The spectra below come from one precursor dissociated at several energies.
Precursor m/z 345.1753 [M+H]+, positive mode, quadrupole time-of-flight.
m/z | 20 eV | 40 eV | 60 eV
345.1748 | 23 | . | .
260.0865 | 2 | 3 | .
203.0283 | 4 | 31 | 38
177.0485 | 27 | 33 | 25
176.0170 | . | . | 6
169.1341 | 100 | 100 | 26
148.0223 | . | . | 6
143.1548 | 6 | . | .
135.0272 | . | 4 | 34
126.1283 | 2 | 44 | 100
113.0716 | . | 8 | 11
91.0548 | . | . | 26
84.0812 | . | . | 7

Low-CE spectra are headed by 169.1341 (C9H17N2O+); high-CE spectra are headed by 126.1283 (C8H16N+).
1. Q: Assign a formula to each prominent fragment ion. 203.0283 C10H7N2OS+; 177.0485 C9H9N2S+; 169.1341 C9H17N2O+; 126.1283 C8H16N+; 113.0716 C5H9N2O+; 91.0548 C7H7+
2. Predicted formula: C18H24N4OS
3. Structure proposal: CC(CN1CCCCC1)NC(=O)Nc1nc(-c2ccccc2)cs1
